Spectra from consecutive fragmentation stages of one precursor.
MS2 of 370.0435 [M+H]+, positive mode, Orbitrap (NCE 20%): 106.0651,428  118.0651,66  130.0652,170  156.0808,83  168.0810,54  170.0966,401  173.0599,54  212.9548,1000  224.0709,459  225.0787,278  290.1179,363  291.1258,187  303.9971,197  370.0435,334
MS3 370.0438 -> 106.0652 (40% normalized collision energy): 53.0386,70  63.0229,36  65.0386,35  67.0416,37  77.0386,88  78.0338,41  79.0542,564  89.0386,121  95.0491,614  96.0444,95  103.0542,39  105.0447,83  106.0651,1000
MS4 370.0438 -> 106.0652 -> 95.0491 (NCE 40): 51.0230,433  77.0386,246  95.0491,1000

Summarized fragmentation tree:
C19H17BrNO2+ -(C12H9BrO2)-> C7H8N+
Formula	C19H16BrNO2
Class	Organoheterocyclic compounds > Quinolines and derivatives > Hydroquinolines
Smiles	C1=CC2c3ccccc3NC(c3cc4c(cc3Br)OCO4)C2C1
